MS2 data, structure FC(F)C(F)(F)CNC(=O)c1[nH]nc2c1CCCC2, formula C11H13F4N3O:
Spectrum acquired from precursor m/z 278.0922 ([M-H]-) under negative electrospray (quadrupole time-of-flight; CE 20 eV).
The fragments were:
data = {258.086: 123, 238.080: 291, 218.073: 1000, 198.067: 23, 190.078: 80}
